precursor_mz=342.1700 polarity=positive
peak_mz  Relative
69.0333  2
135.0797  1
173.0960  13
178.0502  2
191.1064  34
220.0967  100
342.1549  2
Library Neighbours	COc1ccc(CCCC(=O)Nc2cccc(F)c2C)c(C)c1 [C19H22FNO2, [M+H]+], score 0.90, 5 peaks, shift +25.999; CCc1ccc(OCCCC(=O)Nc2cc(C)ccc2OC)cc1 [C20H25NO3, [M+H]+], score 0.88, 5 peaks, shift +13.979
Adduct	[M+H]+
Candidate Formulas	C20H23NO4 (0.0 ppm), C10H21F2N7O4 (+1.2 ppm), C17H24FNO5 (-3.3 ppm), C15H32ClNOS2 (+3.9 ppm), C14H32NO2PS2 (+4.4 ppm); 20 CHNOPSFCl formulas within 5 ppm
Formula	C20H23NO4
Precursor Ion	C20H24NO4+
Fragments	220.0967 C12H14NO3+, 191.1064 C12H15O2+, 173.0960 C12H13O+
Rdbe	10
Smiles	COC(=O)c1cccc(NC(=O)CCCOc2ccc(C)cc2C)c1
Instrument	Orbitrap ID-X
Collision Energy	NCE 20
